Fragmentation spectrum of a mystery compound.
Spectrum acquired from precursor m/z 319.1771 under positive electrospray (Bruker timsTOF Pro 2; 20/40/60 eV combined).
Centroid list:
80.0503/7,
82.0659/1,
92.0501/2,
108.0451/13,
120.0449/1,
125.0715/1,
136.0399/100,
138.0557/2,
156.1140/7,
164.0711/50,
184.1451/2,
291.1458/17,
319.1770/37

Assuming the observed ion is [M+H]+, M is 319.1771 - 1.0073 = 318.1698 Da.
Exam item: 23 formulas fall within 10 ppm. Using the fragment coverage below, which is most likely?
C9H22N10OS -0.2 ppm, 100%
C16H22N4O3 +2.0 ppm, 100%
C11H23ClN8O +4.7 ppm, 99%
C10H23N8O2P +5.2 ppm, 100%
C9H19FN10O2 +6.8 ppm, 100%
Rather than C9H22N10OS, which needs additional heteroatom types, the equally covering C16H22N4O3 is selected (+2.0 ppm, RDBE 8).
Product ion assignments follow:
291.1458 C14H19N4O3+, loss of ethylene (C2H4)
164.0711 C9H10NO2+, loss of C7H13N3O
156.1140 C7H14N3O+, loss of C9H9NO2
136.0399 C7H6NO2+, loss of C9H17N3O
108.0451 C6H6NO+, loss of C10H17N3O2
80.0503 C5H6N+, loss of C11H17N3O3
Candidate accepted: CCOc1nc(C)ccc1C(=O)N1CCC2C(C1)NC(=O)N2C, C16H22N4O3.
